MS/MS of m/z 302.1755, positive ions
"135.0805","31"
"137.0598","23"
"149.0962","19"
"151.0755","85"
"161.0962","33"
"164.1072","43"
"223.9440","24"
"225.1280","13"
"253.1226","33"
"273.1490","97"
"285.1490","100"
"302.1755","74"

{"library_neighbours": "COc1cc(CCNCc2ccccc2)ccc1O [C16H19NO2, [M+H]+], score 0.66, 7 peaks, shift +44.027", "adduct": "[M+H]+", "candidate_formulas": "C10H25ClFN5O2 (+0.5 ppm), C18H23NO3 (+1.4 ppm), C13H26F3NOS (-1.6 ppm), C12H24N5O2P (+4.9 ppm); 11 CHNOPSFCl formulas within 5 ppm", "formula": "C18H23NO3", "precursor_ion": "C18H24NO3+", "smiles": "COC1=CCC2=C(CCNC2Cc2ccc(O)c(OC)c2)C1", "instrument": "Orbitrap ID-X", "collision_energy": "20% (normalized)"}
